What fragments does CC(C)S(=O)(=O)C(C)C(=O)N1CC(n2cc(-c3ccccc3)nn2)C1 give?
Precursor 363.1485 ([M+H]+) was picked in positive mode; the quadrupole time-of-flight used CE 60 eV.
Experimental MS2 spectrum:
82.065 18 C5H8N+
91.055 76
115.055 24
116.049 30
117.058 30
118.066 21
146.072 100 C8H8N3+
171.092 22 C11H11N2+
